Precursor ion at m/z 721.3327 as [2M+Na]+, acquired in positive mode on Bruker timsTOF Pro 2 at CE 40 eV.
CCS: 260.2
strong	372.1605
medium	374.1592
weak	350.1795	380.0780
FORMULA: C19H27NO3S
FRAGMENTS: 372.1605 C19H27NNaO3S+
RDBE: 7
